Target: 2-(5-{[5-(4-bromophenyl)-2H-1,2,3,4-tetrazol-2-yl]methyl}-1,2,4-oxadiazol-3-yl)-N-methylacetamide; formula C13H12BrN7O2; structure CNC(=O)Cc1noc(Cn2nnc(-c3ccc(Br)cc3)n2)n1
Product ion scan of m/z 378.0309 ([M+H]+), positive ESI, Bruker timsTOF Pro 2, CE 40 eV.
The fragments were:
'103.042': 58
'117.058': 219
'118.053': 152
'130.053': 36
'140.045': 47
'154.950': 45
'158.073': 172
'159.079': 99
'168.965': 41
'180.955': 40
'181.960': 1000
'184.075': 48
'185.058': 37
'185.082': 113
'208.970': 126
'212.067': 66
'215.092': 60
'220.970': 42
'236.988': 47
'262.993': 58
CCS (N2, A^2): 190.6
